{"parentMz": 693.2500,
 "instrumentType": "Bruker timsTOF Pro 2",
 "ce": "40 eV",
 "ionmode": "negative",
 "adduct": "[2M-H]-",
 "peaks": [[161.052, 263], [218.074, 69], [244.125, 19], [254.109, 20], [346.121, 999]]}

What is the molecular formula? C17H18FN3O4. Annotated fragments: 346.121 C17H17FN3O4-; 161.052 C9H6FN2-. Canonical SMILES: O=C(O)CN(C(=O)c1ccn(-c2cccc(F)c2)n1)C1CCOCC1.
